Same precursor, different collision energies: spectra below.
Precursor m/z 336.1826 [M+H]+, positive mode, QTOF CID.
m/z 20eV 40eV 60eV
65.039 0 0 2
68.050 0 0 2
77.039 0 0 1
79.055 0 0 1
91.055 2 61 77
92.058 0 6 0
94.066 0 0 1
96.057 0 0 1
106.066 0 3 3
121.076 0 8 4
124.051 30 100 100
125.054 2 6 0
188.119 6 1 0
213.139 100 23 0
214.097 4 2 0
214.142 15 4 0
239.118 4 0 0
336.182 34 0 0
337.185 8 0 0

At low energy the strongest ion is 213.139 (C14H17N2+), but at high energy 124.051 (C5H6N3O+) outgrows it.
Question: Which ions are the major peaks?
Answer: 213.139 C14H17N2+, 124.051 C5H6N3O+, 91.055 C7H7+
Question: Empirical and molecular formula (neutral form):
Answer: C19H21N5O
Question: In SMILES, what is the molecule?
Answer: Cc1cccc(CN(Cc2ccccc2)C(=O)c2cnn(C)c2N)n1
Question: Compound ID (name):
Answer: 5-amino-N-benzyl-1-methyl-N-[(6-methylpyridin-2-yl)methyl]-1H-pyrazole-4-carboxamide
